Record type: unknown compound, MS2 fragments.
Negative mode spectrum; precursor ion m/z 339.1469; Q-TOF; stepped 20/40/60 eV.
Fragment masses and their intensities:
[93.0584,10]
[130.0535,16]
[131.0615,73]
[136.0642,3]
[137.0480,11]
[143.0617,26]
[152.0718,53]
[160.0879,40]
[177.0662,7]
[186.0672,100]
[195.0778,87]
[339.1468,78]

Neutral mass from [M-H]-: 339.1469 + 1.0073 = 340.1542 Da.
Considering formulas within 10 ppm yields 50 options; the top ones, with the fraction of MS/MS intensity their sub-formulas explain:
C11H20N10OS -0.1 ppm, 100%
C15H21FN4O4 -1.5 ppm, 100%
C18H20N4O3 +1.9 ppm, 100%
C16H25N2O4P -3.0 ppm, 100%
Fragment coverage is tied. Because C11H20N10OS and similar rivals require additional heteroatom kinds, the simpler C18H20N4O3 is chosen (+1.9 ppm; RDBE 11).
My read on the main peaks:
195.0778 C9H11N2O3-, loss of C9H8N2
186.0672 C10H8N3O-, loss of C8H11NO2
177.0662 C9H9N2O2-, loss of C9H10N2O
160.0879 C9H10N3-, loss of C9H9NO3
152.0718 C8H10NO2-, loss of C10H9N3O
143.0617 C9H7N2-, loss of C9H12N2O3
131.0615 C8H7N2-, loss of C10H12N2O3
130.0535 C8H6N2-, loss of C10H13N2O3
93.0584 C6H7N-, loss of C12H12N3O3
Interpreted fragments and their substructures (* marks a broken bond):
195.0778 *NC(=O)c1[nH]c(C)c(C(=O)OC)c1C
186.0672 *C(=O)NCCc1nc2ccccc2[nH]1
177.0662 *CNC(=O)c1[nH]c(C)c(C(*)=O)c1C
160.0879 *NCCc1nc2ccccc2[nH]1
Structure: COC(=O)c1c(C)[nH]c(C(=O)NCCc2nc3ccccc3[nH]2)c1C (C18H20N4O3).
